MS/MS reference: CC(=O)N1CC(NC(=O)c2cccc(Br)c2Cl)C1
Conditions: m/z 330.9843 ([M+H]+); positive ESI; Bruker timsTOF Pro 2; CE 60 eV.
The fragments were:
{109.9925 = 26 C6H3Cl+ | 188.9103 = 100 C6H3BrCl+ | 216.9043 = 27 C7H3BrClO+ | 217.9162 = 12 C7H4BrClO+}
Collision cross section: 159.4
